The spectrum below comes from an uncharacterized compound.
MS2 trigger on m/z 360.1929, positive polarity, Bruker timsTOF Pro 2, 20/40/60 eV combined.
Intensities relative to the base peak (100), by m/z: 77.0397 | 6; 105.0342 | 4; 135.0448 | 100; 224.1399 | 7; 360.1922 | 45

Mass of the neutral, [M+H]+ basis: 360.1929 - 1.0073 = 359.1856 Da
Considering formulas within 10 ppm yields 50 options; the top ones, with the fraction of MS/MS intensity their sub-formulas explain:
C16H26FN3O5 -0.1 ppm, 100%
C12H25N9O2S +1.2 ppm, 100%
C19H25N3O4 +3.1 ppm, 100%
Result: C19H25N3O4 (+3.1 ppm, RDBE 9). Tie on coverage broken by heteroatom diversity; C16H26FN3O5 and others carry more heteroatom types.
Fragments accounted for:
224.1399 C11H18N3O2+, loss of C8H8O2
135.0448 C8H7O2+, loss of C11H19N3O2; methylenedioxybenzyl or methoxybenzoyl
105.0342 C7H5O+, loss of C12H21N3O3
77.0397 C6H5+, loss of C13H21N3O4; phenyl
Spectrum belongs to 1-[(1,3-dioxaindan-5-yl)methoxy]-3-[4-(1H-pyrazol-5-yl)piperidin-1-yl]propan-2-ol (C19H25N3O4); structure given as OC(COCc1ccc2c(c1)OCO2)CN1CCC(c2ccn[nH]2)CC1.
